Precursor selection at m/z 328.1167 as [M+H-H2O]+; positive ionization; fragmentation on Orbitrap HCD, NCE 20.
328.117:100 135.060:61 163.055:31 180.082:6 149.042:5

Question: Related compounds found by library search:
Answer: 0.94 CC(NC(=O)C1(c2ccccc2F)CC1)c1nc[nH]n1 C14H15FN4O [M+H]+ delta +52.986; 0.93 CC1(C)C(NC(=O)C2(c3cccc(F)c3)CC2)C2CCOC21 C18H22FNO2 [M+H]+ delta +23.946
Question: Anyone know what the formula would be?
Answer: C19H20FNO2S
Question: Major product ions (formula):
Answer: 180.082 C10H11FNO+; 163.055 C10H8FO+; 149.042 C9H9S+; 135.060 C9H8F+
Question: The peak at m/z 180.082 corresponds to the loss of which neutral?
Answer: C9H8S
Question: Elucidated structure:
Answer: O=C(NCC1(O)CCCc2sccc21)C1(c2ccc(F)cc2)CC1
Question: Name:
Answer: 1-(4-fluorophenyl)-N-[(4-hydroxy-4,5,6,7-tetrahydro-1-benzothiophen-4-yl)methyl]cyclopropane-1-carboxamide
